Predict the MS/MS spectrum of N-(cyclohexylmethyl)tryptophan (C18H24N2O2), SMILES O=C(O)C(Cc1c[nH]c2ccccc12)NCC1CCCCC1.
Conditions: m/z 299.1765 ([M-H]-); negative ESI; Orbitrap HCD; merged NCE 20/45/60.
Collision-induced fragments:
- 116.0500 (199)
- 142.0656 (68)
- 152.1073 (22)
- 170.1180 (431)
- 299.1773 (999)
